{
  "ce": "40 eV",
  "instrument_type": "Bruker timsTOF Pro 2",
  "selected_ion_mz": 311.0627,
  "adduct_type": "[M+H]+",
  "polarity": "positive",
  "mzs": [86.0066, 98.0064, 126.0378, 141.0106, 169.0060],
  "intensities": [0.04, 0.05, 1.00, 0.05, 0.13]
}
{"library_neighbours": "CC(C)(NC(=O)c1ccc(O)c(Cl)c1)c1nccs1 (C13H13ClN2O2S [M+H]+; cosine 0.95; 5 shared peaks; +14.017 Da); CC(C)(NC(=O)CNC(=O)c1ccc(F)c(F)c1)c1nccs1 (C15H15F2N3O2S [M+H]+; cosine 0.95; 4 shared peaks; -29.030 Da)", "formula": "C14H15ClN2O2S", "precursor_ion": "C14H16ClN2O2S+", "fragments": "141.0106 C7H6ClO+; 126.0378 C6H8NS+; 86.0066 C3H4NS+", "smiles": "COc1cc(C(=O)NC(C)(C)c2nccs2)ccc1Cl"}
